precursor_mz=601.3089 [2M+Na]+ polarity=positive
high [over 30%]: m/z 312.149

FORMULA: C16H20FN3O
INSTRUMENT: Bruker timsTOF Pro 2
COLLISION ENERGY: 20 eV
CCS: 247.1
